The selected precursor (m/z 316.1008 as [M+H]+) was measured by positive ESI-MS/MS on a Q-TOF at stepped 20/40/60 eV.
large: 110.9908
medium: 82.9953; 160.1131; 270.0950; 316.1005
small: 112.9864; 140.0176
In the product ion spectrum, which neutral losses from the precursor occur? CH2O2 (formic acid (or H2O + CO)) to 270.0950. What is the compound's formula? C17H17NO3S. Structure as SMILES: O=C(c1ccsc1)N1CCC(C(=O)O)(c2ccccc2)CC1.
